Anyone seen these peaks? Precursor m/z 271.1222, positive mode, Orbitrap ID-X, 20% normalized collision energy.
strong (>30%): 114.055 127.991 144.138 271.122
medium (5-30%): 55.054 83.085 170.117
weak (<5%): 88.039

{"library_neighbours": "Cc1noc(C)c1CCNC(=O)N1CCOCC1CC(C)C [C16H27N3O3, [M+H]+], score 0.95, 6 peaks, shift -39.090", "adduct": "[M+H]+", "neutral_mass": "270.1150", "formula": "C11H18N4O2S", "fragments": "144.138 C8H18NO+; 127.991 C3H2N3OS+; 114.055 C5H8NO2+", "smiles": "CC(C)CC1COCCN1C(=O)Nc1cnns1", "name": "3-(2-methylpropyl)-N-(1,2,3-thiadiazol-5-yl)morpholine-4-carboxamide"}
